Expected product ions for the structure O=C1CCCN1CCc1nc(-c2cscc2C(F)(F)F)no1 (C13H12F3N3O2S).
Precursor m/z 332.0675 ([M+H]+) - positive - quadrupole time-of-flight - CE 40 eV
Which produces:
S (>30%): 227.009 [C9H5F2N2OS+]
M (5-30%): 86.061 [C4H8NO+]; 98.061 [C5H8NO+]; 172.998 [C6H3F2N2S+]
W (<5%): 152.992; 173.988 [C8H2N2OS+]
CCS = 166.8
